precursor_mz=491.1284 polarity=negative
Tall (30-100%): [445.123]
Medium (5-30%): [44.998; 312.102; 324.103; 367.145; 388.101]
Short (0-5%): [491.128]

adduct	[M+HCOO]-
neutral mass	446.1312
formula	C22H23FN2O5S
fragments	445.123 C22H22FN2O5S-, 367.145 C21H20FN2O3-
class	Phenylpropanoids and polyketides > 2-arylbenzofuran flavonoids
smiles	CNC(=O)c1c(-c2ccc(F)cc2)oc2cc(N(CCO)S(C)(=O)=O)c(C3CC3)cc12
name	Nesbuvir
instrument	Orbitrap ID-X
collision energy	NCE 15%
